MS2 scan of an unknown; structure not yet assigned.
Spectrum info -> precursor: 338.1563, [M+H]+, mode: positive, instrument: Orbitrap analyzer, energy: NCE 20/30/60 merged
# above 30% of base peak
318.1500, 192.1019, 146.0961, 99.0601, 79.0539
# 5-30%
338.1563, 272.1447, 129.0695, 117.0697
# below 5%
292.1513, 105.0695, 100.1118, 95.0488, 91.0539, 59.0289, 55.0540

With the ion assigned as [M+H]+, the free molecule has mass 338.1563 - 1.0073 = 337.1490.
22 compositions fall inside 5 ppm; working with C18H21F2NO3 (+0.2 ppm; RDBE 8).
Interpretation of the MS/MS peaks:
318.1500 C18H21FNO3+, loss of hydrogen fluoride (FH)
272.1447 C17H19FNO+, loss of CH3FO2
192.1019 C11H14NO2+, loss of C7H8F2O
146.0961 C10H12N+, loss of C8H10F2O3
129.0695 C10H9+, loss of C8H13F2NO3
117.0697 C9H9+, loss of C9H13F2NO3
99.0601 C6H8F+, loss of C12H14FNO3
95.0488 C6H7O+, loss of C12H15F2NO2
79.0539 C6H7+, loss of C12H15F2NO3
Cleaved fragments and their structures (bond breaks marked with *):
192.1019 *N1CCC(C(=O)O)(c2ccccc2)C1
146.0961 *N1CCC(*)(c2ccccc2)C1
79.0539 *c1ccccc1
Result: 1-(4,4-difluorocyclohexanecarbonyl)-3-phenylpyrrolidine-3-carboxylic acid | C18H21F2NO3 | c1ccccc1C1(C(=O)O)CCN(C(=O)C2CCC(F)(F)CC2)C1
